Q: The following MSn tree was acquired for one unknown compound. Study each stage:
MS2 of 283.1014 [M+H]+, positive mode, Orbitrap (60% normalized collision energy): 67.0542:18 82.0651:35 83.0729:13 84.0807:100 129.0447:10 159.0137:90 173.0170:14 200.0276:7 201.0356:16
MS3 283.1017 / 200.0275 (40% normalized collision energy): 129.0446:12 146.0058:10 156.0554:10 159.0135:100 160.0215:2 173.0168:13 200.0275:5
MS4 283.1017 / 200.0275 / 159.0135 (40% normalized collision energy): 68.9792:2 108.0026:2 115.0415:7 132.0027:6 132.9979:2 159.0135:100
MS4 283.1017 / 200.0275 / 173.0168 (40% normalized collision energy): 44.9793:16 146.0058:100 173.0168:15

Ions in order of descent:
C15H15N4S+, minus C5H9N gives C10H6N3S+, minus CHN2 gives C9H5NS+
C15H15N4S+, minus C5H9N gives C10H6N3S+, minus CHN gives C9H5N2S+
1. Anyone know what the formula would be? C15H14N4S
2. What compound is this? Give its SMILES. N#Cc1ccc(-c2csc(NN=C3CCCC3)n2)cc1
3. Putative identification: Remodelin
